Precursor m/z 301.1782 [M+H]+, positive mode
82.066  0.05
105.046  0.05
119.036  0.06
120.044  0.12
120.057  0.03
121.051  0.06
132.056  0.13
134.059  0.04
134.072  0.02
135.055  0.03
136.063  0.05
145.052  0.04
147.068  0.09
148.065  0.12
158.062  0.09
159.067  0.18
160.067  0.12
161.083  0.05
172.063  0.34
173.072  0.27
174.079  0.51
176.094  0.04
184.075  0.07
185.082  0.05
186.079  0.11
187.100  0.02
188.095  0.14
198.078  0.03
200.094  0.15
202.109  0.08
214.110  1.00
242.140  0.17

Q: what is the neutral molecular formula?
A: C15H20N6O
Q: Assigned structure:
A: C1CCC(CC(N)=O)N(c2ncnc3c2ncn3C2CC2)C1
Q: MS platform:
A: Bruker timsTOF Pro 2
Q: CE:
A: 60 eV
